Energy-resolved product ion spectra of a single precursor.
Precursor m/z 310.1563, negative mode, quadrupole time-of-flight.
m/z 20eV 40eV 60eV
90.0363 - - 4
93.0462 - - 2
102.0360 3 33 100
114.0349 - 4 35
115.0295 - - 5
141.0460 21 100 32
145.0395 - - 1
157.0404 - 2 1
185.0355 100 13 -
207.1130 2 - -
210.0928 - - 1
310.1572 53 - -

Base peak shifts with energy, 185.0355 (C10H5N2O2-) first, then 102.0360 (C7H4N-) at the top of the ramp.
- Which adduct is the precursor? [M-H]-
- Major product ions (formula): 185.0355 C10H5N2O2-; 141.0460 C9H5N2-; 114.0349 C8H4N-; 102.0360 C7H4N-
- Formula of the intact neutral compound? C18H21N3O2
- Give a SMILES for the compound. N#Cc1ccc(C(=O)NCC(=O)N(C2CCCC2)C2CC2)cc1
